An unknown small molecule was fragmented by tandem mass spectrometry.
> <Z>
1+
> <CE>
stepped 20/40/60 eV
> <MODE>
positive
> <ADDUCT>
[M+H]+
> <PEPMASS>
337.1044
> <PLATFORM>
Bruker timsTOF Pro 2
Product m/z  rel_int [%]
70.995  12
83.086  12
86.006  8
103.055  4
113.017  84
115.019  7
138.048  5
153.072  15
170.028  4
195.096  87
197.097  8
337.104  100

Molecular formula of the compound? C16H20N2O2S2
RDBE: 8
Elucidated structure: O=S(=O)(Cc1csc(NC2CCCCC2)n1)c1ccccc1
